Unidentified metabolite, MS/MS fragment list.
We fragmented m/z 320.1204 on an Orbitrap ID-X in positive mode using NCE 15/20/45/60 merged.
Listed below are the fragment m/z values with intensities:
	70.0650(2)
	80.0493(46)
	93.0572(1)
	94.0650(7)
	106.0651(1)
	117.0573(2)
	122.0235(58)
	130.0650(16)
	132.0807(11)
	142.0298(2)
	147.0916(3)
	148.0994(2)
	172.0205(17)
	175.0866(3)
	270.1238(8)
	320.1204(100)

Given [M+H]+, one obtains M = 320.1204 - 1.0073 = 319.1131 Da.
Of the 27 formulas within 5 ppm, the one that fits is C16H15F2N3O2 (-0.3 ppm, RDBE 10).
Here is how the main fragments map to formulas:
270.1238 C15H16N3O2+, loss of CF2
172.0205 C7H4F2NO2+, loss of C9H12N2
147.0916 C9H11N2+, loss of C7H5F2NO2
132.0807 C9H10N+, loss of C7H6F2N2O2
130.0650 C9H8N+, loss of C7H8F2N2O2
122.0235 C6H4NO2+, loss of C10H12F2N2
94.0650 C6H8N+, loss of C10H8F2N2O2
80.0493 C5H6N+, loss of C11H10F2N2O2
Each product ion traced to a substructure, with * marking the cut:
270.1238 *Oc1ccc(C(=O)N2CCCC2c2ccncc2)cn1
172.0205 *C(=O)c1ccc(OC(F)F)nc1
147.0916 *N1CCCC1c1ccncc1
132.0807 *CCCC(*)c1ccncc1
The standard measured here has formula C16H15F2N3O2 and structure O=C(c1ccc(OC(F)F)nc1)N1CCCC1c1ccncc1.
